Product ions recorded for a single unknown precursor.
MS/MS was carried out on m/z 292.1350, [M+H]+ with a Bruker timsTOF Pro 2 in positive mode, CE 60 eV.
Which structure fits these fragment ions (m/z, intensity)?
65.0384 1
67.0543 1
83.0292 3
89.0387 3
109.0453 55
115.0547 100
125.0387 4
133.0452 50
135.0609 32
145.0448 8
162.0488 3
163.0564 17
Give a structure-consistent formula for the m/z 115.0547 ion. C9H7+
Are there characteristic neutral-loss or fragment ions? 109.0453 = fluorobenzyl
Which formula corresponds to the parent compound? C16H18FNO3
2D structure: Fc1ccc2oc(C(C)NC(=O)C3CC(C)(O)C3)cc2c1
